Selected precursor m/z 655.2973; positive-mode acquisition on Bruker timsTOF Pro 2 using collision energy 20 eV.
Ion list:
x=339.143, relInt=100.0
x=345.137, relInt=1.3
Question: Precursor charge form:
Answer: [2M+Na]+
Question: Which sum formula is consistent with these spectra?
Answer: C16H20N4O3
Question: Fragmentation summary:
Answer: 339.143 C16H20N4NaO3+
